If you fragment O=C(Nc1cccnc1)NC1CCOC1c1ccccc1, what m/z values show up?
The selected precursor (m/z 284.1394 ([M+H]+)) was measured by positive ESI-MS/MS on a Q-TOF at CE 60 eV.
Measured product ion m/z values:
abundant (> 30 %): 121.0401; 95.0608. less abundant (5–30 %): 94.0293; 93.0454; 78.0344; 68.0502. low abundance (≤ 5 %): 128.0619; 91.0546; 66.0345.
